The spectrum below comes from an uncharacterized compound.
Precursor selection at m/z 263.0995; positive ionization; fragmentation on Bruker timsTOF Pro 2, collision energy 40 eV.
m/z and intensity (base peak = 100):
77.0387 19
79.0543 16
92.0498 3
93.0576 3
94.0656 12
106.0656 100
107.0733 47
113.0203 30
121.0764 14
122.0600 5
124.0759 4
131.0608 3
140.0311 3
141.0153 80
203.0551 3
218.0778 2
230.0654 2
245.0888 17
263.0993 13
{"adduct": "[M+H]+", "neutral_mass": "262.0918", "precursor_ion": "C14H13F2N2O+", "fragments": "141.0153 C7H3F2O+; 107.0733 C7H9N+; 106.0656 C7H8N+", "diagnostic_ions": "77.0387 = phenyl", "formula": "C14H12F2N2O", "rdbe": "9", "groups": "amide, benzene ring, pyridine, aryl fluoride", "smiles": "Cc1ccc(CNC(=O)c2cc(F)cc(F)c2)cn1"}
